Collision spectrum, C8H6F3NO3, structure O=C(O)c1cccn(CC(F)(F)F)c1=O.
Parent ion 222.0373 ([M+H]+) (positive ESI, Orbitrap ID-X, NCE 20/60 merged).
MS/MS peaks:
strong (>30%): 222.037 [C8H7F3NO3+]
medium (5-30%): 101.020 110.021 114.035 126.035 128.030 [C6H4F2N+] 156.025 [C7H4F2NO+] 176.032 [C7H5F3NO+]
weak (<5%): 65.026 [C4H3N+] 67.018 93.021 [C5H3NO+] 96.044 [C5H6NO+] 148.037 [C6H5F3N+] 204.027 [C8H5F3NO2+]
